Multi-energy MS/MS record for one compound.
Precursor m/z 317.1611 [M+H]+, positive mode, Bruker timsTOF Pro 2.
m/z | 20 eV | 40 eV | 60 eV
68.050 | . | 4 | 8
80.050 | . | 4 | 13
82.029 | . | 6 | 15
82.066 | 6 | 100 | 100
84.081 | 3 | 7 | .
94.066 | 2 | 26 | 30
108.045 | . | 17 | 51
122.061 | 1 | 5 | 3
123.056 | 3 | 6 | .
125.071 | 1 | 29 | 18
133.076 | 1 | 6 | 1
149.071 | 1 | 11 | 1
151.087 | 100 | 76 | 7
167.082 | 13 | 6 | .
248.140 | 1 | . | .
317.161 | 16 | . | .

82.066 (C5H8N+) becomes the base peak at high energy, while 151.087 (C8H11N2O+) holds that role at low energy.
1. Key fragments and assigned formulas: 167.082 C8H11N2O2+, 151.087 C8H11N2O+, 149.071 C8H9N2O+, 125.071 C6H9N2O+, 108.045 C6H6NO+, 94.066 C6H8N+, 82.066 C5H8N+, 82.029 C4H4NO+
2. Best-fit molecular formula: C16H20N4O3
3. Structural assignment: CC(=O)NCc1cc(OC2CCN(Cc3ccon3)C2)ccn1
